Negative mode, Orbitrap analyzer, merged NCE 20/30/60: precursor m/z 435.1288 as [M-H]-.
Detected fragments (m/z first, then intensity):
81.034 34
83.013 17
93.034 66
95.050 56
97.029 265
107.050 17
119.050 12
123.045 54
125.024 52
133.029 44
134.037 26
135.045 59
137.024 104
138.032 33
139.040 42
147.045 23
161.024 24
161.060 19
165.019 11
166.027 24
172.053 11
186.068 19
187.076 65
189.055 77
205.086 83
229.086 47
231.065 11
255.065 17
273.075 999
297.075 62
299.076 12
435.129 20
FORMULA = C21H24O10
NEUTRAL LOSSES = C6H10O5 (an anhydrohexose) to 273.075
CLASS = Phenylpropanoids and polyketides > Flavonoids > Flavonoid glycosides
NP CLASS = Shikimates and Phenylpropanoids / Flavonoids
SMILES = OCC1OC(Oc2cc(O)c3c(c2)OC(c2ccc(O)cc2)C(O)C3)C(O)C(O)C1O
REPORTED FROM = Wisteria floribunda
